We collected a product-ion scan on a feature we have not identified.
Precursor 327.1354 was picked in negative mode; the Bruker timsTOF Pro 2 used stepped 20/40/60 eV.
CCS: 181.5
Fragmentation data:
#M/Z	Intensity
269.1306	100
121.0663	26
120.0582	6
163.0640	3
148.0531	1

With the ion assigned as [M-H]-, the free molecule has mass 327.1354 + 1.0073 = 328.1427.
Mass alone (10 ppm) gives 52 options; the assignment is C18H20N2O4, error +1.1 ppm, RDBE 10.
Identify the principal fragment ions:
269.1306 C16H17N2O2-, loss of C2H2O2
121.0663 C8H9O-, loss of C10H10N2O3
120.0582 C8H8O-, loss of C10H11N2O3
Product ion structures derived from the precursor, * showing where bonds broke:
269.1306 *Oc1c(C)cc(C(=O)NC(C)c2cccnc2)cc1C
121.0663 *Oc1c(C)cc(*)cc1C
120.0582 *Oc1c(C)cc(*)cc1C
Our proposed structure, Cc1cc(C(=O)NC(C)c2cccnc2)cc(C)c1OCC(=O)O, matches the formula C18H20N2O4.
